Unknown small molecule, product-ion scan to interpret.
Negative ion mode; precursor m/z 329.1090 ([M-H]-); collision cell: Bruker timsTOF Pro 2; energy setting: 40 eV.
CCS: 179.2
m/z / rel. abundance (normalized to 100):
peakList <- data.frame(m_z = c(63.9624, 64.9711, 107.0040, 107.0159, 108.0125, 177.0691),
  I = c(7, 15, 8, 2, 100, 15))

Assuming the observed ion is [M-H]-, M is 329.1090 + 1.0073 = 330.1163 Da.
Of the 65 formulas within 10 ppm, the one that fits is C15H23ClN2O2S (-1.8 ppm, RDBE 5).
Subformula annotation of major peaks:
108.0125 C2H6NO2S-, loss of C13H16ClN
64.9711 HO2S-, loss of C15H21ClN2
63.9624 O2S-, loss of C15H22ClN2
We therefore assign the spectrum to O=S(=O)(NCC)C1CCN(Cc2c(C)cc(Cl)cc2C)C1, a compound of formula C15H23ClN2O2S.
